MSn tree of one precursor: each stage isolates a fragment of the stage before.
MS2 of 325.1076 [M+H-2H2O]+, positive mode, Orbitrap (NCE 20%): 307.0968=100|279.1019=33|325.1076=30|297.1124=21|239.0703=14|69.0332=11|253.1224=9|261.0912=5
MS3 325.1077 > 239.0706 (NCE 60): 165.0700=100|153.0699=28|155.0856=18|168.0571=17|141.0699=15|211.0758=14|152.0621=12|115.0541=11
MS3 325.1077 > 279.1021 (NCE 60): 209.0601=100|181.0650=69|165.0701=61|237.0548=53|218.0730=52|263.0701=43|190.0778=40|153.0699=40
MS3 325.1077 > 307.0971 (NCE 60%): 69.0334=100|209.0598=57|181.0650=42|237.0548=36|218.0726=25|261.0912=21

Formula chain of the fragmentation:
C19H17O5+ -(C4H6O2)-> C15H11O3+
C19H17O5+ -(CH2O2)-> C18H15O3+
C19H17O5+ -(H2O)-> C19H15O4+
Q: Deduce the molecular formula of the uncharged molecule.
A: C19H20O7
Q: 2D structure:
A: CC1CC(=O)C2C(O)(C1)CC(O)C13OC21C(=O)c1cccc(O)c1C3O
